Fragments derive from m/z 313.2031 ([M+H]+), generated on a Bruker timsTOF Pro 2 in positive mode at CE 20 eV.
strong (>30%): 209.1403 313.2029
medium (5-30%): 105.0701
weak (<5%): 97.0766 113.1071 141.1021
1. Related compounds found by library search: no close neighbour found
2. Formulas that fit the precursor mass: C18H24N4O (+2.6 ppm), C14H29FO6 (+3.2 ppm), C13H24F4N4 (+6.8 ppm), C15H30F2O2S (+7.6 ppm), C12H29ClN4O3 (+9.6 ppm); 19 CHNOPSFCl formulas within 10 ppm
3. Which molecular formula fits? C18H24N4O
4. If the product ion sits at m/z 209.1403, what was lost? C8H8
5. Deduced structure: CC(c1ccccc1)N1CCC(NC(=O)C(C)n2ccnc2)C1
